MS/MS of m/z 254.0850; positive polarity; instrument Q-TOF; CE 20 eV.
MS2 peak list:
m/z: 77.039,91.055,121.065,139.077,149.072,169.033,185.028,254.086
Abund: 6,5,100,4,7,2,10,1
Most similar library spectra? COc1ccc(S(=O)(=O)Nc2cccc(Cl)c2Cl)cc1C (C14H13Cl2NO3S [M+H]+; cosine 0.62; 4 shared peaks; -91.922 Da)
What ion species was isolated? [M+H-NH3]+
Neutral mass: 270.1038
What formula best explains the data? C12H18N2O3S
Label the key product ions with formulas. 185.028 C8H9O3S+; 121.065 C8H9O+; 91.055 C7H7+; 77.039 C6H5+
Going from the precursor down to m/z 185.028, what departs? C4H7N
Structure, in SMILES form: CCOc1cccc(S(=O)(=O)NC2CC(N)C2)c1
What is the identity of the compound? 3-ethoxy-N-[(1r,3r)-3-aminocyclobutyl]benzene-1-sulfonamide
